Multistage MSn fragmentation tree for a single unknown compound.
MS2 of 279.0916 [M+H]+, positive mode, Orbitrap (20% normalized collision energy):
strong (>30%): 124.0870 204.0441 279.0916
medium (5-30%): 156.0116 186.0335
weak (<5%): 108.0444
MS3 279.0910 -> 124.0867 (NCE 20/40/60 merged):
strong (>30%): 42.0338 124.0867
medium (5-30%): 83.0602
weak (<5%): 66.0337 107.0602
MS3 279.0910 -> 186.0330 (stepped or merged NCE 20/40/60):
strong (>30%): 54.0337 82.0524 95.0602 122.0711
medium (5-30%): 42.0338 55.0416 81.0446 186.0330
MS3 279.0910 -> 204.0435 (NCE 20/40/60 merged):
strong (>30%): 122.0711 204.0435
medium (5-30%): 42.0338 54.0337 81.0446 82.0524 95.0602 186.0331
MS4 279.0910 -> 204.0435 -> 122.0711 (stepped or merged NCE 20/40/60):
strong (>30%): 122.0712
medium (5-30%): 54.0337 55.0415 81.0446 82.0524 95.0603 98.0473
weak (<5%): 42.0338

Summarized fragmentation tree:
C12H15N4O2S+ -(C6H5NO2S)-> C6H10N3+
C12H15N4O2S+ -(C6H7N)-> C6H8N3O2S+
{"formula": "C12H14N4O2S", "smiles": "Nc1ccc(S(=O)(=O)Nc2cc(C)nc(C)n2)cc1", "name": "Sulfisomidine"}
